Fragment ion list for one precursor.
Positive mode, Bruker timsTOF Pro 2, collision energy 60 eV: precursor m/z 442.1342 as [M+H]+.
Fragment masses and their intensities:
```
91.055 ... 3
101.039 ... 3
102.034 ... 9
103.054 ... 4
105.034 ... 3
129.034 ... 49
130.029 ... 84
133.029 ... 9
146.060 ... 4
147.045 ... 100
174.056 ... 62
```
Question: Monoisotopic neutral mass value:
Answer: 441.1259
Question: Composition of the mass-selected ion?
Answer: C24H20N5O2S+
Question: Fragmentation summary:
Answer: 174.056 C10H8NO2+; 133.029 C8H5O2+; 130.029 C8H4NO+; 129.034 C9H5O+; 102.034 C7H4N+
Question: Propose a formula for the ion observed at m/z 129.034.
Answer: C9H5O+
Question: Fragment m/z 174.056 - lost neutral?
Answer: C14H12N4S
Question: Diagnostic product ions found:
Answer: 105.034 = benzoyl
Question: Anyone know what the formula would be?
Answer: C24H19N5O2S
Question: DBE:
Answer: 18
Question: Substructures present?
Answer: imide; thioether; benzene ring; pyridine
Question: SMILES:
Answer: c1ccncc1-c1nnc(SCCN2C(=O)c3ccccc3C2=O)n1-c1ccccc1C
